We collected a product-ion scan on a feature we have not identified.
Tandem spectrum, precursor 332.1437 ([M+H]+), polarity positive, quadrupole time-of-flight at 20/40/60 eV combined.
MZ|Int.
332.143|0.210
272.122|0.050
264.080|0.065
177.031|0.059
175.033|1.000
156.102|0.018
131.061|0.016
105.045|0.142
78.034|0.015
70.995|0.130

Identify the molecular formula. C17H21N3O2S
Structure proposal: COC(=O)CN(Cc1csc(-c2ccccn2)n1)C1CCCC1
Name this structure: methyl 2-[cyclopentyl({[2-(pyridin-2-yl)-1,3-thiazol-4-yl]methyl})amino]acetate
